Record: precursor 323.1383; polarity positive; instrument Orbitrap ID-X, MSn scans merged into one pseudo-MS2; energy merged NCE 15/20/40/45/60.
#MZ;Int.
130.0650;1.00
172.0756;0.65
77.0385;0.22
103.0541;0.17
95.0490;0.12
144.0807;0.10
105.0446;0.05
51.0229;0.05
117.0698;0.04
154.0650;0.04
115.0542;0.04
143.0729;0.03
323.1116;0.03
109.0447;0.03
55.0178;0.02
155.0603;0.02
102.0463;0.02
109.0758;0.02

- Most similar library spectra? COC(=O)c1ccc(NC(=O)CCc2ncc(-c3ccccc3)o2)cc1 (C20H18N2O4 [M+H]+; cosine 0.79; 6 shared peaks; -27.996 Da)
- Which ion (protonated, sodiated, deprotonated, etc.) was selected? [M+H]+
- Which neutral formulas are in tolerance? C9H16F2N8O3 (-1.0 ppm), C19H18N2O3 (-2.2 ppm), C19H21ClF2 (+3.2 ppm); 24 CHNOPSFCl formulas within 5 ppm
- Anyone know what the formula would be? C19H18N2O3
- Precursor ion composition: C19H19N2O3+
- Assigned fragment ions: 172.0756 C11H10NO+, 130.0650 C9H8N+, 77.0385 C6H5+
- Diagnostic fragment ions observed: 77.0385 = phenyl
- Top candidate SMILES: COC(=O)c1cccc(NC(=O)CCc2cccc3[nH]ccc23)c1
- Molecule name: METHYL 3-[3-(1H-INDOL-4-YL)PROPANAMIDO]BENZOATE
